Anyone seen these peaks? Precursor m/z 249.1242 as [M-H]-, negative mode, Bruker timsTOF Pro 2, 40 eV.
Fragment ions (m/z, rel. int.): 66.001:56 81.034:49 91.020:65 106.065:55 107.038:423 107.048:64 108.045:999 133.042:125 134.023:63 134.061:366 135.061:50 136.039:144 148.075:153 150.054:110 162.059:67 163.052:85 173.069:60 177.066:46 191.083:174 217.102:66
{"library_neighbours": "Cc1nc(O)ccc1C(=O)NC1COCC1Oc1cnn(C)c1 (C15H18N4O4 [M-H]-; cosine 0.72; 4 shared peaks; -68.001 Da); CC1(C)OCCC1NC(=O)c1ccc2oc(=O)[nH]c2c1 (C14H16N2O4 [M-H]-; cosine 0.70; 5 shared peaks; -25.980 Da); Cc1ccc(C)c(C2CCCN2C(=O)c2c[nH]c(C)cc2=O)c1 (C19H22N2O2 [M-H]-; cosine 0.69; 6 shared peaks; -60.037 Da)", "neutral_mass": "250.1317", "formula": "C13H18N2O3", "precursor_ion": "C13H17N2O3-", "fragments": "191.083 C10H11N2O2-, 163.052 C8H7N2O2-, 150.054 C8H8NO2-, 136.039 C7H6NO2-, 133.042 C7H5N2O-, 108.045 C6H6NO-, 107.038 C6H5NO-, 91.020 C6H3O-", "groups": "amide, methoxy, pyridine", "smiles": "c1cc(C)[nH]c(=O)c1C(=O)N(CCOC)C1CC1", "name": "N-cyclopropyl-N-(2-methoxyethyl)-6-methyl-2-oxo-1,2-dihydropyridine-3-carboxamide"}
